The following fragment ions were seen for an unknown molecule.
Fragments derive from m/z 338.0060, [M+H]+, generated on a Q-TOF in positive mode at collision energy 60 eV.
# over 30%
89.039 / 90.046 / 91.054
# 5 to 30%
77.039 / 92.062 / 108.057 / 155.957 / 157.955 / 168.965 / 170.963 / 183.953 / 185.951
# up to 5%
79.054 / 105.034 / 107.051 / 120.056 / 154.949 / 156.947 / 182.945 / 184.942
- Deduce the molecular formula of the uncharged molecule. C11H16BrNO4S
- Structure, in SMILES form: COc1cc(C)c(Br)cc1S(=O)(=O)NCC(C)O
